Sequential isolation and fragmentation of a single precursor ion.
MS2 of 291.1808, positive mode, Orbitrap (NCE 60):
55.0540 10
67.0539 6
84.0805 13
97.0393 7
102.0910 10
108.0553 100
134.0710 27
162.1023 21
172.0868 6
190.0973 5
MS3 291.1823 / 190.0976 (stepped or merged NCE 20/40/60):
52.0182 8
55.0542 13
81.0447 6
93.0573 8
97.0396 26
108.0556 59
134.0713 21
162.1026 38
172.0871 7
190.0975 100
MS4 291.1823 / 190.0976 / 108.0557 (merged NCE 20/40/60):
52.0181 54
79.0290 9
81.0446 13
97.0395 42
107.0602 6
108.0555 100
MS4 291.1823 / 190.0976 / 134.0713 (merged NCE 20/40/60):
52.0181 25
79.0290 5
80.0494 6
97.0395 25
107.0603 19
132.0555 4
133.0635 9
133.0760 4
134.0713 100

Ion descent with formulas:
C15H23N4O2+, minus C5H11NO gives C10H12N3O+, minus C5H6O gives C5H6N3+
C15H23N4O2+, minus C5H11NO gives C10H12N3O+, minus C3H4O gives C7H8N3+
Adduct	[M+H]+
Formula	C15H22N4O2
Smiles	N1(c2cnccn2)CCC(C(=O)N2CCCC2CO)CC1
